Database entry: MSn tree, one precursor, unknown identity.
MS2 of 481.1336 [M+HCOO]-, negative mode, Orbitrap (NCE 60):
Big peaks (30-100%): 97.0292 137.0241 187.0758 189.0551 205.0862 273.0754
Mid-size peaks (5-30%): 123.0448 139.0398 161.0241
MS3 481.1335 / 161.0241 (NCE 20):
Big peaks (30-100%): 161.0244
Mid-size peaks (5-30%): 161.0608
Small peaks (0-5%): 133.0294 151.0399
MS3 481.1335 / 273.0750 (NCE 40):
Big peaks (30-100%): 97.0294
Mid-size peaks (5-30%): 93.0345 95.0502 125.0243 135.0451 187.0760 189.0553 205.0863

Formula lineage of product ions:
C22H25O12-, minus C13H20O9 gives C9H5O3-
C22H25O12-, minus C7H12O7 gives C15H13O5-
{"formula": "C21H24O10", "class": "Flavonoid glycosides", "smiles": "OCC1OC(Oc2cc(O)c3c(c2)OC(c2ccc(O)cc2)C(O)C3)C(O)C(O)C1O"}
